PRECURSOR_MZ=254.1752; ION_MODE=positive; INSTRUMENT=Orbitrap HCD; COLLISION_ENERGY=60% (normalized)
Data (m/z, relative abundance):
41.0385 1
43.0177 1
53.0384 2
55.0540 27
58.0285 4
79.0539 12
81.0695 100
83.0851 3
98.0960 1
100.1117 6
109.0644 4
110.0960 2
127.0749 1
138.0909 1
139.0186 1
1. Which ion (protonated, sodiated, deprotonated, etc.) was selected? [M+H]+
2. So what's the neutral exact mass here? 253.1678
3. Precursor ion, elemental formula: C14H24NO3+
4. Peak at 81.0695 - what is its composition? C6H9+
5. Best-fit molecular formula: C14H23NO3
6. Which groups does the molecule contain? carboxylic acid; amide; pyrrolidine
7. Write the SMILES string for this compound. CC1CC(C)CN1C(=O)C1CCC(C(=O)O)CC1
8. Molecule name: (1r,4r)-4-(2,4-dimethylpyrrolidine-1-carbonyl)cyclohexane-1-carboxylic acid
